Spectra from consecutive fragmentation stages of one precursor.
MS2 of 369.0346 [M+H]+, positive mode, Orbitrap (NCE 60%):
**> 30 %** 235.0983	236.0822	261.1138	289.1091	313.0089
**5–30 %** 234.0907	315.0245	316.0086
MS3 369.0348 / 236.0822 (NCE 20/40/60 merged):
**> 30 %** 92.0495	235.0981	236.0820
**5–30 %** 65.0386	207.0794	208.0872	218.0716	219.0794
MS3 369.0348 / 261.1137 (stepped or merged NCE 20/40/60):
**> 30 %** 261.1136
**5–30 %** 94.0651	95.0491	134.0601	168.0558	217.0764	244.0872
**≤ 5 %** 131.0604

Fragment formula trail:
C17H14BrN4O+, minus CHBrO gives C16H13N4+
Molecular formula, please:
C17H13BrN4O
What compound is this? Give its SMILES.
C=CC(=O)Nc1ccc2ncnc(Nc3cccc(Br)c3)c2c1
